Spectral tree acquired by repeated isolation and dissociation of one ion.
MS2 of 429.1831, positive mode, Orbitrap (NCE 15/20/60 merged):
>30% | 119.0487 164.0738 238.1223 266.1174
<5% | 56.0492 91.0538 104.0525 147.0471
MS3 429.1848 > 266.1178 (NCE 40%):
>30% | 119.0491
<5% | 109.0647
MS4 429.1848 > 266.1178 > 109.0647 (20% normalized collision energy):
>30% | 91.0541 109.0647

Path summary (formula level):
C23H29N2O4S+ -(C6H13NO2S)-> C17H16NO2+
Question: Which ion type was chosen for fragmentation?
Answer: [M+H]+
Question: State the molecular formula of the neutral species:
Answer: C23H28N2O4S
Question: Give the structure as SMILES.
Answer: COC(=O)C(CCSC)NC(=O)C(Cc1ccccc1)NC(=O)c1ccc(C)cc1
